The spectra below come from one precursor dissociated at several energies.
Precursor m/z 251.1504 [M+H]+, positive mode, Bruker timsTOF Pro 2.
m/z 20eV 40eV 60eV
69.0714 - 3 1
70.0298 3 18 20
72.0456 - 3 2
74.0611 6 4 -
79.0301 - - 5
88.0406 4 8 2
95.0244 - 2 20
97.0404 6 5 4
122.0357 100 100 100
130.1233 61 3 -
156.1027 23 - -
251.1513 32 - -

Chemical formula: C12H18N4O2
Structure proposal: CC(C)C1CN(C(=O)Nc2ccnnc2)CCO1
